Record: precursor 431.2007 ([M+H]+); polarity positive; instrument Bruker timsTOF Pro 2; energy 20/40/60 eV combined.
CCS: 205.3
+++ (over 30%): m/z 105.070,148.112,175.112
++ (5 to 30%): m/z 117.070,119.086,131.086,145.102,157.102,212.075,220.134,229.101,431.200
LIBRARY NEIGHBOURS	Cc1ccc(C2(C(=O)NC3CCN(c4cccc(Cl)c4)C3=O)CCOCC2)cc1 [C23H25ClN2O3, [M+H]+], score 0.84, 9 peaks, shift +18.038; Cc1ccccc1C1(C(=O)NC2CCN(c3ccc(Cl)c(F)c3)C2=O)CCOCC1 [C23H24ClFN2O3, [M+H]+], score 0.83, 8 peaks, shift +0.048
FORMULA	C23H30N2O4S
FRAGMENTS	175.112 C12H15O+; 148.112 C10H14N+; 105.070 C8H9+
GROUPS	amide; sulfonamide; benzene ring
SMILES	Cc1ccc(C2(C(=O)NC(C)c3ccc(S(=O)(=O)N(C)C)cc3)CCOCC2)cc1
